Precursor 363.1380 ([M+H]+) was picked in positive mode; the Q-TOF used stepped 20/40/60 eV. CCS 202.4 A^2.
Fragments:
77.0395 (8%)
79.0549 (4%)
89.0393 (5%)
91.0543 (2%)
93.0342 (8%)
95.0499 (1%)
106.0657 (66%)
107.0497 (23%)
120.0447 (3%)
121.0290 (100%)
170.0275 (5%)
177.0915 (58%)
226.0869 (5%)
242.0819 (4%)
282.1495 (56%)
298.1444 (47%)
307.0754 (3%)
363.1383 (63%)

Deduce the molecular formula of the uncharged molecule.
C18H22N2O4S
Inferred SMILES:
c1cc(C(=O)NCc2ccc(S(N)(=O)=O)cc2)ccc1OCC(C)C
